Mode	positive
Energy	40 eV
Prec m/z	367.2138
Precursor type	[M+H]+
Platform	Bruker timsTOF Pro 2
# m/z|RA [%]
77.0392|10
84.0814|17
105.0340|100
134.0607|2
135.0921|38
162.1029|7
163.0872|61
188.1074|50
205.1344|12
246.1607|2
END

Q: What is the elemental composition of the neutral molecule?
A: C21H26N4O2
Q: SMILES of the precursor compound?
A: O=C(Cc1n[nH]c2c1CCCC2)NC1CCCN(C(=O)c2ccccc2)C1
